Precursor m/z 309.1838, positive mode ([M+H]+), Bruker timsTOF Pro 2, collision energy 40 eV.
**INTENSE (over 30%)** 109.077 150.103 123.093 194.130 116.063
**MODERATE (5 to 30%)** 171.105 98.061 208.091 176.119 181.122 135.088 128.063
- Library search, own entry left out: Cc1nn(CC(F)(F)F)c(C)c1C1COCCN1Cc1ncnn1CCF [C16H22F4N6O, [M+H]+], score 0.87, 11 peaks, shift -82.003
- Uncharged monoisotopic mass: 308.1761
- Identify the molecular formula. C14H21FN6O
- What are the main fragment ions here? 194.130 C10H16N3O+; 171.105 C7H12FN4+; 128.063 C5H7FN3+; 116.063 C4H7FN3+; 98.061 C5H8NO+
- Which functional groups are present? tertiary amine; morpholine; pyrazole
- Structure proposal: Cc1n[nH]c(C)c1C1COCCN1Cc1ncnn1CCF
- Structure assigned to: 3-(3,5-dimethyl-1H-pyrazol-4-yl)-4-{[1-(2-fluoroethyl)-1H-1,2,4-triazol-5-yl]methyl}morpholine
